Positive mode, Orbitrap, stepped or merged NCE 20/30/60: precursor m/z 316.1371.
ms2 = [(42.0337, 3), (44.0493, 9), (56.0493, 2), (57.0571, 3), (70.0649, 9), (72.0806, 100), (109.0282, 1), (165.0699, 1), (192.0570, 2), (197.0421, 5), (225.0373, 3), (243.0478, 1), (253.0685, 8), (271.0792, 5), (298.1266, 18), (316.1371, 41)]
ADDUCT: [M+H]+
FORMULA: C18H21NO2S
SMILES: CN(C)CCOc1cccc2c1Sc1ccccc1CC2O
